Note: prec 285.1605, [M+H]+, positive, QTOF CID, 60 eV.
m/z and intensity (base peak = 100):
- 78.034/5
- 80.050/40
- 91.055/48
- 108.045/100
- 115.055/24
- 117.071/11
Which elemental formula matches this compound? C17H20N2O2
Structure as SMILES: c1cccc(CC2COCCN2C(=O)c2cccn2C)c1
